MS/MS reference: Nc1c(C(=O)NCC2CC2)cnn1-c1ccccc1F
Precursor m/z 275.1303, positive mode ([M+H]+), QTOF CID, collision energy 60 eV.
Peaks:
- intense, 30-100%: 83.0294	95.0292	107.0294	122.0403	129.0451	134.0406	137.0517	149.0513
Collision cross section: 165.6
